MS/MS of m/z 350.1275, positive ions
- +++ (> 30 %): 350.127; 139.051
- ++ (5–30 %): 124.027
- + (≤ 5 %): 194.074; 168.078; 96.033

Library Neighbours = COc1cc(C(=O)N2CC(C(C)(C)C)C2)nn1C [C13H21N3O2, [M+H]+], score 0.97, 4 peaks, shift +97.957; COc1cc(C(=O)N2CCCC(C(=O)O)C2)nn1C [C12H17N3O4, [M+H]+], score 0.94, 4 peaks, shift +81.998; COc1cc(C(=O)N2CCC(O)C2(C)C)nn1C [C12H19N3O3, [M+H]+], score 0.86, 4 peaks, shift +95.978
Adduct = [M+H]+
Formula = C17H20ClN3O3
Fragments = 194.074 C11H13ClN+; 139.051 C6H7N2O2+
Groups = amide; alcohol; methoxy; benzene ring; pyrrolidine; pyrazole; aryl chloride
Smiles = COc1cc(C(=O)N2CC(CO)C(c3ccc(Cl)cc3)C2)nn1C
Instrument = Bruker timsTOF Pro 2
Collision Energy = stepped 20/40/60 eV
Ccs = 184.2
